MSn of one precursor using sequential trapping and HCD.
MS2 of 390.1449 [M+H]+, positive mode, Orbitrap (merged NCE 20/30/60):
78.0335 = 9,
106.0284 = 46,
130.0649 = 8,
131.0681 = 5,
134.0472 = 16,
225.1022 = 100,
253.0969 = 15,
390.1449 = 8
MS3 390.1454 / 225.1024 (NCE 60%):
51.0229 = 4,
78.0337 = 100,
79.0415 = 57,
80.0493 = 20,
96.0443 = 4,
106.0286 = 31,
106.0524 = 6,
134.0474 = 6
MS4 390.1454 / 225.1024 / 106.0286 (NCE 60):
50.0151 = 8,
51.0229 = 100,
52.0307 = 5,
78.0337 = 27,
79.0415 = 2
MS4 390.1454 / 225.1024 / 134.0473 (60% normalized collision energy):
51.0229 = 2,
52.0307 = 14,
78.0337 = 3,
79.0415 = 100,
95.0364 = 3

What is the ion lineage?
C22H20N3O4+, minus C8H7NO3 gives C14H13N2O+, minus C8H9N gives C6H4NO+
C22H20N3O4+, minus C8H7NO3 gives C14H13N2O+, minus C7H7 gives C7H6N2O+
FORMULA: C22H19N3O4
SMILES: O=C(NC(Cc1ccccc1)C(=O)Nc1ccc2c(c1)OCO2)c1cccnc1
